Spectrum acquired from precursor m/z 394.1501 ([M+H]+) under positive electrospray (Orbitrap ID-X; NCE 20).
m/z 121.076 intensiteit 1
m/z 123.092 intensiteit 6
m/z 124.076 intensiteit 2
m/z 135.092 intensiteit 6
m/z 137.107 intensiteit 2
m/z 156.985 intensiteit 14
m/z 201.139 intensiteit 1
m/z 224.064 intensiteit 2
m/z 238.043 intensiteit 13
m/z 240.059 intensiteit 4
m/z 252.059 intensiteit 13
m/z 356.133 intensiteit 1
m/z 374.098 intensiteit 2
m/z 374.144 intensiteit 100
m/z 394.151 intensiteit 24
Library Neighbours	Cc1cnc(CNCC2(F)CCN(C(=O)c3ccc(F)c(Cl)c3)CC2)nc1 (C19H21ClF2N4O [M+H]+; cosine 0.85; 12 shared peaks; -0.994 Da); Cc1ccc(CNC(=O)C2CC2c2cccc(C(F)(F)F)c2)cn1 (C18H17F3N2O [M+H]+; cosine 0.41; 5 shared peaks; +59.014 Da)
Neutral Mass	393.1419
Candidate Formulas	C20H22ClF2N3O (+2.2 ppm), C13H24F4N3O4P (-3.1 ppm), C14H24ClN5O6 (+3.3 ppm), C13H25ClN7O3P (-4.3 ppm); 58 CHNOPSFCl formulas within 5 ppm
Formula	C20H22ClF2N3O
Fragments	374.144 C20H22ClFN3O+; 252.059 C13H12ClFNO+; 238.043 C12H10ClFNO+; 156.985 C7H3ClFO+; 135.092 C8H11N2+
Rdbe	10
Name	Befiradol
Smiles	N(Cc1ccc(C)cn1)CC1(F)CCN(C(=O)c2ccc(F)c(Cl)c2)CC1
